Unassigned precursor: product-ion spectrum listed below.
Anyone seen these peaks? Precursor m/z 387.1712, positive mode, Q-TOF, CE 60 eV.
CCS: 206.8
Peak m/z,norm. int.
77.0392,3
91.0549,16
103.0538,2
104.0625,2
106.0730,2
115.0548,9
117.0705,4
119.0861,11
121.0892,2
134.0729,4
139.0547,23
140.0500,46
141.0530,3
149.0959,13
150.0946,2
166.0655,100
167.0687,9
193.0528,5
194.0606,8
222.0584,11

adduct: [M+H]+
formula: C24H22N2O3
smiles: COc1cc(C)c(NC(=O)c2cccc(Oc3ccc(C#N)cc3)c2)c(C)c1C
name: 3-(4-cyanophenoxy)-N-(4-methoxy-2,3,6-trimethylphenyl)benzamide
